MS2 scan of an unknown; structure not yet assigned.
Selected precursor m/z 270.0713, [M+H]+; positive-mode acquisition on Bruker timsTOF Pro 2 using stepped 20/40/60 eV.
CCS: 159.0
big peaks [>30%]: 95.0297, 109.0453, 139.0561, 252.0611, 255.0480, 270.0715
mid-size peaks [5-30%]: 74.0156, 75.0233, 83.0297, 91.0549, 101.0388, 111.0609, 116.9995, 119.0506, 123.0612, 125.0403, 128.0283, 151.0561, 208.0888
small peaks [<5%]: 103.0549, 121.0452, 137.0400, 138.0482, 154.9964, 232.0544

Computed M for [M+H]+: 270.0713 - 1.0073 = 269.0640
Neutral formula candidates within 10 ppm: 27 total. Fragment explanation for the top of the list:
C11H9F6N +0.4 ppm, 58%
C11H12FN3O2S +2.2 ppm, 100%
C9H14F2NO4P +4.4 ppm, 77%
best_formula=C11H12FN3O2S ppm_error=+2.2 rdbe=7
Main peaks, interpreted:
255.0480 C10H10FN3O2S+, loss of a methyl radical (CH3)
252.0611 C11H11FN3OS+, loss of water (H2O)
139.0561 C8H8FO+, loss of C3H5N3OS
109.0453 C7H6F+, loss of C4H7N3O2S; fluorobenzyl
95.0297 C6H4F+, loss of C5H9N3O2S
Fragment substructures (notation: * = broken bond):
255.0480 *S(=O)c1nncn1CCOc1cccc(F)c1
139.0561 *CCOc1cccc(F)c1
95.0297 *c1cccc(F)c1
Structure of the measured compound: 4-[2-(3-fluorophenoxy)ethyl]-3-methanesulfinyl-4H-1,2,4-triazole, C11H12FN3O2S, CS(=O)c1nncn1CCOc1cccc(F)c1.
